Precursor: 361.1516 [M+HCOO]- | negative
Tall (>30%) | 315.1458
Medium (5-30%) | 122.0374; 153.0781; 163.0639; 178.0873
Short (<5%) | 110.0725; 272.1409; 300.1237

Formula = C16H20N4O3
Precursor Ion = C17H21N4O5-
Groups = methoxy, urea, benzene ring, pyrazole
Smiles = CCn1cc(NC(=O)NC2COc3c(cccc3OC)C2)cn1
Name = 3-(1-ethyl-1H-pyrazol-4-yl)-1-(8-methoxy-3,4-dihydro-2H-1-benzopyran-3-yl)urea
Instrument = Bruker timsTOF Pro 2
Collision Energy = 20/40/60 eV combined
Ccs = 194.7
